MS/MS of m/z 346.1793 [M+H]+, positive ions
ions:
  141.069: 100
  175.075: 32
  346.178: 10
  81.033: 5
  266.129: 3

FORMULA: C23H23NO2
PRECURSOR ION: C23H24NO2+
RDBE: 13
SMILES: CN(Cc1cccc2ccccc12)C(=O)c1ccc2c(c1)CC(C)(C)O2
INSTRUMENT: Orbitrap ID-X
COLLISION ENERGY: NCE 30%
